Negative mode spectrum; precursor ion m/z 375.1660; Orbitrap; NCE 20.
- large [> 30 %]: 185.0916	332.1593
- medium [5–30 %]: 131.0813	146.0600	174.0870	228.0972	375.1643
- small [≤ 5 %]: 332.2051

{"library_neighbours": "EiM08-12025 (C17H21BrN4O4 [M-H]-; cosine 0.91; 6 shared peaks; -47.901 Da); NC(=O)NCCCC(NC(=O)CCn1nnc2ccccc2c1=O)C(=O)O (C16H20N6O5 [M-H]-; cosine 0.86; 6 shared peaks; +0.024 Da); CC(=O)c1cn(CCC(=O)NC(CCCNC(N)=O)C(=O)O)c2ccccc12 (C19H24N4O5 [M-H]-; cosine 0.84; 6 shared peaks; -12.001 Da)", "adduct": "[M-H]-", "formula": "C18H24N4O5", "fragments": "332.1593 C17H22N3O4-, 228.0972 C9H14N3O4-, 185.0916 C8H13N2O3-, 174.0870 C6H12N3O3-, 131.0813 C5H11N2O2-", "neutral_losses": "CHNO (isocyanic acid) to 332.1593", "class": "Organic acids and derivatives > Carboxylic acids and derivatives > Amino acids, peptides, and analogues", "groups": "carboxylic acid; amide; methoxy; urea; benzene ring; indole", "smiles": "COc1cccc2ccn(CCC(=O)NC(CCCNC(N)=O)C(=O)O)c12"}
